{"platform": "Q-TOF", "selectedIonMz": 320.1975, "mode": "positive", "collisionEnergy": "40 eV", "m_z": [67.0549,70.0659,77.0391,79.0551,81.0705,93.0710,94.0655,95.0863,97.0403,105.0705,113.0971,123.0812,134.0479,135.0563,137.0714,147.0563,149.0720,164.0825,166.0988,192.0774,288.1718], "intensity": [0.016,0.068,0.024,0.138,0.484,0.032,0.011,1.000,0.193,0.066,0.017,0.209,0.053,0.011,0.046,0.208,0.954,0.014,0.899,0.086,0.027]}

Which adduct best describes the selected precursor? [M+H]+
Computed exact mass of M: 319.1896
Which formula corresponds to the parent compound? C17H25N3O3
Best-matching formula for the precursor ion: C17H26N3O3+
Mass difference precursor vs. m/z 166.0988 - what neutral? C9H14O2
What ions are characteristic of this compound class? 70.0659 = pyrrolinium (proline/pyrrolidine immonium)
Propose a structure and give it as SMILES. COC1CCCC(CC(=O)N2CCCC2c2ccc(O)nn2)C1
Name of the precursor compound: 1-[2-(6-hydroxypyridazin-3-yl)pyrrolidin-1-yl]-2-(3-methoxycyclohexyl)ethan-1-one
